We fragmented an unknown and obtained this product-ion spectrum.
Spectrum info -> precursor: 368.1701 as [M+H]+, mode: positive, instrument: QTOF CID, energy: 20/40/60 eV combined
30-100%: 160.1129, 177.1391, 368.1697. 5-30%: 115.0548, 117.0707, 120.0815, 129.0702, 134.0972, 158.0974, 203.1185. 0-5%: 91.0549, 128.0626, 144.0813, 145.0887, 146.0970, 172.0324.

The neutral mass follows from [M+H]+ as 368.1701 - 1.0073 = 367.1628 Da.
Mass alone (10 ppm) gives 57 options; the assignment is C17H20F3N5O, error +2.3 ppm, RDBE 9.
My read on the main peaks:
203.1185 C12H15N2O+, loss of C5H6F3N3
177.1391 C11H17N2+, loss of C6H4F3N3O
146.0970 C10H12N+, loss of C7H9F3N4O
129.0702 C10H9+, loss of C7H12F3N5O
Each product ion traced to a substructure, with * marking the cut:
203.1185 *C(=O)NC1CCN(C)C1c1ccccc1
177.1391 *NC1CCN(C)C1c1ccccc1
Best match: CN1CCC(NC(=O)Nc2cn(C)nc2C(F)(F)F)C1c1ccccc1 [C17H20F3N5O]
